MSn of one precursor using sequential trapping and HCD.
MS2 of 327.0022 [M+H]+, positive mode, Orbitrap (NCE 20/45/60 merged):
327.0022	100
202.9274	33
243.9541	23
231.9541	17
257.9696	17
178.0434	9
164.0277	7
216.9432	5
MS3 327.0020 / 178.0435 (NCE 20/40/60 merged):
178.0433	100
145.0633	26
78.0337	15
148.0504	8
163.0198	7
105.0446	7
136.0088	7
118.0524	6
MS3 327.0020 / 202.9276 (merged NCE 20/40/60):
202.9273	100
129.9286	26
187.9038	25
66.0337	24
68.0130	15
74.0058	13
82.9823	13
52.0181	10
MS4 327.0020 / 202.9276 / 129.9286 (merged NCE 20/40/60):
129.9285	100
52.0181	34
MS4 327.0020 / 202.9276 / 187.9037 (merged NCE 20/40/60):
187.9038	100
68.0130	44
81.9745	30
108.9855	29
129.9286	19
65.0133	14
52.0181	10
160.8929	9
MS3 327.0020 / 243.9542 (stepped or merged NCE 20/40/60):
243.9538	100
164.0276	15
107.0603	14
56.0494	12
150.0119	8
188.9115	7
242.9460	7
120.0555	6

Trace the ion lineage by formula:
C10H12BrN6S+, minus C2H4BrN3 gives C8H8N3S+
C10H12BrN6S+, minus C5H8N4 gives C5H4BrN2S+, minus CH3 gives C4HBrN2S+
C10H12BrN6S+, minus C3H5N3 gives C7H7BrN3S+
Question: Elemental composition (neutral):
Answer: C10H11BrN6S
Question: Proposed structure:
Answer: CSc1ncc(Br)c(N2CC(n3nccn3)C2)n1
